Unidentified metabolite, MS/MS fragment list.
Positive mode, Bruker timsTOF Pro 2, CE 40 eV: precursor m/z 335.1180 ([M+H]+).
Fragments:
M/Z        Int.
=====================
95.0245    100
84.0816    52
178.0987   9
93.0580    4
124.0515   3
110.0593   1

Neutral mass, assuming [M+H]+: 335.1180 - 1.0073 = 334.1107 Da.
Exam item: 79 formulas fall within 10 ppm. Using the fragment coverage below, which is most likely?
C15H16ClFN6 -0.5 ppm, 100%
C13H12F2N8O +1.5 ppm, 100%
C10H13F3N8O2 -1.9 ppm, 100%
C15H18N4O3S +2.3 ppm, 100%
No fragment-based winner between C15H18N4O3S and C15H16ClFN6; C15H18N4O3S is assigned (+2.3 ppm, RDBE 9).
Major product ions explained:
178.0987 C9H12N3O+, loss of C6H7NO2S
124.0515 C5H6N3O+, loss of C10H13NO2S
95.0245 C4H3N2O+, loss of C11H16N2O2S
93.0580 C6H7N+, loss of C9H12N3O3S
84.0816 C5H10N+, loss of C10H9N3O3S; tetrahydropyridinium (piperidine type)
Annotation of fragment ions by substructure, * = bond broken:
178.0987 *C1CCCN(C(=O)c2cc[nH]n2)C1
95.0245 *C(=O)c1cc[nH]n1
93.0580 *Nc1ccccc1
84.0816 *C1CCCN(*)C1
Our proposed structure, C1CC(S(=O)(=O)Nc2ccccc2)CN(C(=O)c2cc[nH]n2)C1, matches the formula C15H18N4O3S.
